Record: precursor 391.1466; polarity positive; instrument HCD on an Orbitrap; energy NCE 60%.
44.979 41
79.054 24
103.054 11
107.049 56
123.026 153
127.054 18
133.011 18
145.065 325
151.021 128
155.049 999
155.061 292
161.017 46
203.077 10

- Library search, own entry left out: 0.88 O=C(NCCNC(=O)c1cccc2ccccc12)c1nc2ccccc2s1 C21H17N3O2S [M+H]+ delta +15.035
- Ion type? [M+H]+
- Best-fit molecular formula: C23H22N2O2S
- Structure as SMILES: O=C(c1cccc2ccccc12)N1CCN(C(=O)C2CC2c2cccs2)CC1
